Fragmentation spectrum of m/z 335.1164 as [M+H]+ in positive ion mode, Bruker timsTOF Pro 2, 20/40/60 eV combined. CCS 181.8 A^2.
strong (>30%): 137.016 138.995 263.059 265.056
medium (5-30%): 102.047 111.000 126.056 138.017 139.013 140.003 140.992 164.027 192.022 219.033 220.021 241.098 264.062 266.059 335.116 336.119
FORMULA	C17H19ClN2O3
SMILES	C1COCC(C)(C)N1C(=O)Cc1coc(-c2ccc(Cl)cc2)n1
NAME	2-[2-(4-chlorophenyl)-1,3-oxazol-4-yl]-1-(3,3-dimethylmorpholin-4-yl)ethan-1-one
